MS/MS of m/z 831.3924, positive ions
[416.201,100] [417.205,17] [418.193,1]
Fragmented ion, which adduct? [2M+H]+
Determine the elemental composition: C22H29N3O3S
Instrument: Bruker timsTOF Pro 2
Collision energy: 40 eV
CCS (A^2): 278.6
